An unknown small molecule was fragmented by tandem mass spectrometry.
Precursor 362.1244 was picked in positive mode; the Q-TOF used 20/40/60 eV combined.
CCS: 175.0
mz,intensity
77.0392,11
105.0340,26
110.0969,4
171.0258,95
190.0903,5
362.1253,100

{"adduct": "[M+H]+", "neutral_mass": "361.1159", "precursor_ion": "C16H22F2NO4S+", "fragments": "190.0903 C8H16NO2S+, 110.0969 C7H12N+, 105.0340 C7H5O+", "formula": "C16H21F2NO4S", "rdbe": "6", "groups": "sulfone; tertiary amine; benzene ring; piperidine", "smiles": "CS(=O)(=O)CCC1CCCCN1Cc1cccc2c1OC(F)(F)O2"}
